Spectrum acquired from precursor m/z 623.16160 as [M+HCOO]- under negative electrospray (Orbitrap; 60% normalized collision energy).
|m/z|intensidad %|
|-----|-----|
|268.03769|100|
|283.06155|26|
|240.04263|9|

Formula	C27H30O14
Fragments	283.06155 C16H11O5-, 268.03769 C15H8O5-, 240.04263 C14H8O4-
Groups	phenol; alcohol; methoxy; glycoside; benzene ring
Smiles	c1(-c2coc3cc(OC4OC(COC5OCC(O)C(O)C5O)C(O)C(O)C4O)c(OC)cc3c2=O)ccc(O)cc1
Name	6''-O-xylosyl-glycitin
